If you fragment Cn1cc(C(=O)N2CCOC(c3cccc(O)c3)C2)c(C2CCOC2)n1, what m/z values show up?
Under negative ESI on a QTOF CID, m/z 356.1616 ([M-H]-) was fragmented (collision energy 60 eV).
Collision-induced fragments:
**s (above 30% of base peak)** 107.050 [C7H7O-] 121.030 [C7H5O2-] 135.045 [C8H7O2-]
**m (5-30%)** 92.027 [C4H2N3-] 93.035 [C6H5O-] 106.044 [C7H6O-] 106.054 [C6H6N2-] 117.034 [C8H5O-] 119.051 [C8H7O-] 121.078 [C7H9N2-] 132.045 [C8H6NO-] 133.067 [C9H9O-] 144.045 [C9H6NO-] 151.089 [C8H11N2O-] 158.059 225.102 253.097
**w (below 5%)** 151.085 170.071 225.108
Ion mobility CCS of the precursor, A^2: 198.7
